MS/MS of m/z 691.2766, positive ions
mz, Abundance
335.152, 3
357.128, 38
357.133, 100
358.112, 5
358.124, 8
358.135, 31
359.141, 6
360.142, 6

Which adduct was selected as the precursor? [2M+Na]+. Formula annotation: C19H18N4O2. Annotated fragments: 357.133 C19H18N4NaO2+. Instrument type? Bruker timsTOF Pro 2. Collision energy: 20 eV. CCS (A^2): 251.5.
